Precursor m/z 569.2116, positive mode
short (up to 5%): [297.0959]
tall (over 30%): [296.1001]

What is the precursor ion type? [2M+Na]+. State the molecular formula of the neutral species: C14H15N3O3. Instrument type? Bruker timsTOF Pro 2. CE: 20 eV. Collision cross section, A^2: 243.3.
